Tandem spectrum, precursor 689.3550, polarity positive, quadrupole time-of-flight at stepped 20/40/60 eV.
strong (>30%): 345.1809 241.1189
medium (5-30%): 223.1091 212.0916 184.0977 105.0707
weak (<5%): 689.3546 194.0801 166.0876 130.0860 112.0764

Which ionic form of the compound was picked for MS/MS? [2M+H]+. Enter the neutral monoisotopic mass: 344.1736. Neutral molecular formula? C19H24N2O4. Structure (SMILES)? CC(c1ccccc1)N1CC(C(=O)N2CCCC(C(=O)O)C2)CC1=O.
